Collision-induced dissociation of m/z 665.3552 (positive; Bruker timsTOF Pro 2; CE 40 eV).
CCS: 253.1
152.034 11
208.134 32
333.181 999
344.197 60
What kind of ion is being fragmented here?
[2M+H]+
Formula:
C18H24N2O4
Key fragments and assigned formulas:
333.181 C18H25N2O4+, 208.134 C12H18NO2+
Structure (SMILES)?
Cn1c(C(=O)O)ccc1C(=O)N1CC2(CCOCC2)C2CCCC21
